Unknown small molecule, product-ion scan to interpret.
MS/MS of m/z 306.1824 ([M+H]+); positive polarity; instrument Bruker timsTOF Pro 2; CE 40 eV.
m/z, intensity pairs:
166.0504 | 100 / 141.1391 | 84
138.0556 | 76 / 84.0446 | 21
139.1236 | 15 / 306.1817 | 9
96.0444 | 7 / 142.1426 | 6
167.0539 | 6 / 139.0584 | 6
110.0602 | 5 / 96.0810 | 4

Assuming [M+H]+, subtracting the adduct gives 306.1824 - 1.0073 = 305.1751 Da for the neutral.
Candidates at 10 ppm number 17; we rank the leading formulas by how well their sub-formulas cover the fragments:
C16H23N3O3 +3.9 ppm, 94%
C9H23N9OS +1.6 ppm, 66%
C11H24ClN7O +6.7 ppm, 64%
C10H24N7O2P +7.3 ppm, 64%
C9H20FN9O2 +8.9 ppm, 64%
Best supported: C16H23N3O3, mass error +3.9 ppm, RDBE 7.
My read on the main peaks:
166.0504 C8H8NO3+, loss of C8H16N2
141.1391 C8H17N2+, loss of C8H7NO3
139.1236 C8H15N2+, loss of C8H9NO3
138.0556 C7H8NO2+, loss of C9H16N2O
110.0602 C6H8NO+, loss of C10H16N2O2
96.0810 C6H10N+, loss of C10H14N2O3
96.0444 C5H6NO+, loss of C11H18N2O2
84.0446 C4H6NO+, loss of C12H18N2O2
We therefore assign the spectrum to N1(C)CC2CN(C(=O)Cn3c(C)cc(O)cc3=O)CC2(C)C1, a compound of formula C16H23N3O3.
